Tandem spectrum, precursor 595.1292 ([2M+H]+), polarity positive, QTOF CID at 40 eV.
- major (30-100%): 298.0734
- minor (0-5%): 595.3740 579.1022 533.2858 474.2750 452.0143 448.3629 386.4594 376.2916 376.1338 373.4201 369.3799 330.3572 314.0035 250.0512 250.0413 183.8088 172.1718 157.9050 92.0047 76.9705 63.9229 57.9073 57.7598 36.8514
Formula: C12H15N3O2S2
Rdbe: 7
Groups: sulfonamide, benzene ring
Smiles: CC(C)(C)c1ccc(S(=O)(=O)Nc2nncs2)cc1
